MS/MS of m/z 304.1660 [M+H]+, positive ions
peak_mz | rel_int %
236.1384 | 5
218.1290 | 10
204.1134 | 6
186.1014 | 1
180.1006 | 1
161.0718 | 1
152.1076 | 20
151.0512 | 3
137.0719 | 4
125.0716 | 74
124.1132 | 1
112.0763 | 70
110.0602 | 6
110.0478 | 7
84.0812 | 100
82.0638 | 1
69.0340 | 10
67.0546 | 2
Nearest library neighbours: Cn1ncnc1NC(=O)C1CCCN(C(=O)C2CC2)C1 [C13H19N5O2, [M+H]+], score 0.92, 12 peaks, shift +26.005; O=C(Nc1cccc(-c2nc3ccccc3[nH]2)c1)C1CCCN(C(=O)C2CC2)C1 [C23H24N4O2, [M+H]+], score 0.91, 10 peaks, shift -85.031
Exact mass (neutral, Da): 303.1583
What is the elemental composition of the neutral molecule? C16H21N3O3
Interpreted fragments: 125.0716 C6H9N2O+; 112.0763 C6H10NO+; 84.0812 C5H10N+
Proposed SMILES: COc1ccncc1NC(=O)C1CCCN(C(=O)C2CC2)C1
Instrument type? Bruker timsTOF Pro 2
Which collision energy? 40 eV
CCS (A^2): 168.9
